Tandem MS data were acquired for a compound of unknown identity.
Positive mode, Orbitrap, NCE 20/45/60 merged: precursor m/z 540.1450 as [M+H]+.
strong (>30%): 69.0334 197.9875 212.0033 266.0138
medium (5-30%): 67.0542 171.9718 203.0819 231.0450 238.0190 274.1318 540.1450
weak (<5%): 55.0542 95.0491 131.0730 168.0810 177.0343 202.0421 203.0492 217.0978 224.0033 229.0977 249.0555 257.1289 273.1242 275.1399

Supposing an [M+H]+ ion, M works out to 540.1450 - 1.0073 = 539.1377 Da.
The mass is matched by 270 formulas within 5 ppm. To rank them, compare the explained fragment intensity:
C27H27ClN3O5P +0.1 ppm, 100%
C26H29Cl2F2N3OS +0.1 ppm, 100%
C28H27Cl2N3O4 -0.3 ppm, 100%
C25H29ClF2N3O2PS +0.5 ppm, 100%
C23H26FN3O9S +0.6 ppm, 100%
The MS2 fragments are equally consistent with C28H27Cl2N3O4 and with C27H27ClN3O5P; C28H27Cl2N3O4 is the formula (-0.3 ppm, RDBE 16).
Annotated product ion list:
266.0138 C13H10Cl2NO+, loss of C15H18N2O3
212.0033 C10H8Cl2N+, loss of C18H20N2O4
203.0819 C11H11N2O2+, loss of C17H17Cl2NO2
197.9875 C9H6Cl2N+, loss of C19H22N2O4
69.0334 C4H5O+, loss of C24H23Cl2N3O3
Fragments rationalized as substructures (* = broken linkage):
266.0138 *Cc1c(-c2c(Cl)cccc2Cl)noc1C1CC1
With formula C28H27Cl2N3O4, the structure that explains the spectrum is C(=O)(O)c1cn(C)c2cc(N3CCC(OCc4c(-c5c(Cl)cccc5Cl)noc4C4CC4)CC3)ccc12.
